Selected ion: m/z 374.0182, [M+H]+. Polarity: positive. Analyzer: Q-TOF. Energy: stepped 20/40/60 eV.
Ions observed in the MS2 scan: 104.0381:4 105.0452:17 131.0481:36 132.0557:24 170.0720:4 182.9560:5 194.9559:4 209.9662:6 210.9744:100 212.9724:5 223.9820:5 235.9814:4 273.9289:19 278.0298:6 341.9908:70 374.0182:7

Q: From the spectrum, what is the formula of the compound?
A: C13H16BrN3O3S
Q: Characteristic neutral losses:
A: CH4O (methanol) to 341.9908
Q: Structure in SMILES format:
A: COC(CS(=O)(=O)Nc1ncc2[nH]ccc2c1Br)C1CC1
